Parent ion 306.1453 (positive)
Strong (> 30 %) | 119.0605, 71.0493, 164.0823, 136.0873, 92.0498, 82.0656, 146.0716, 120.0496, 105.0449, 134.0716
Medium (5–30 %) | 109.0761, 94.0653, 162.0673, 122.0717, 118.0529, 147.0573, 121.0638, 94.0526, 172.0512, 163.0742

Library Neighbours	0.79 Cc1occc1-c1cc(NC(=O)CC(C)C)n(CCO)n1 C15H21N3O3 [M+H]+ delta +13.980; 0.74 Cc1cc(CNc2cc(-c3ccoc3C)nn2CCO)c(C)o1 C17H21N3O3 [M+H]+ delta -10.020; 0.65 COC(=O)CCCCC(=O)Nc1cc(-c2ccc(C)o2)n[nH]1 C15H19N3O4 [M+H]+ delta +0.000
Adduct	[M+H]+
Neutral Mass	305.1376
Candidate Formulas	C15H19N3O4 (+1.5 ppm), C9H21F2N3O6 (-6.0 ppm), C13H16FN7O (-6.6 ppm); 26 CHNOPSFCl formulas within 10 ppm
Formula	C15H19N3O4
Rdbe	8
Smiles	Cc1occc1-c1cc(NC(=O)C2CCCO2)n(CCO)n1
Instrument	Bruker timsTOF Pro 2
Collision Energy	60 eV
Ccs	173.7
